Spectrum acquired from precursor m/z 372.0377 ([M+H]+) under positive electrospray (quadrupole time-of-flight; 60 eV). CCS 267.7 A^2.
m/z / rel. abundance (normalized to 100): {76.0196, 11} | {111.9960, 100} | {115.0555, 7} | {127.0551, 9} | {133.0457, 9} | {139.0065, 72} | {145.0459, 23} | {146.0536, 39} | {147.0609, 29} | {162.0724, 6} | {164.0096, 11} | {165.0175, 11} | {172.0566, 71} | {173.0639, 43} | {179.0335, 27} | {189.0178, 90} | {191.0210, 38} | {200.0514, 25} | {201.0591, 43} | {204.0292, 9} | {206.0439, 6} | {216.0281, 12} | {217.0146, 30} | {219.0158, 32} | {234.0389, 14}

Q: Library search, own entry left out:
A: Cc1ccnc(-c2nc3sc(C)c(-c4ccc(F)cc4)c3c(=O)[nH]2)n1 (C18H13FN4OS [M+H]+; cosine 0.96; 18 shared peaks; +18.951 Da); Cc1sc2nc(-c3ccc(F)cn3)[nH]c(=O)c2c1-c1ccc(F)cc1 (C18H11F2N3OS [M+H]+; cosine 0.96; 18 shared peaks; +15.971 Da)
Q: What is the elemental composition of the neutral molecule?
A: C18H11ClFN3OS
Q: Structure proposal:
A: Cc1sc2nc(-c3ccc(Cl)cn3)[nH]c(=O)c2c1-c1ccc(F)cc1
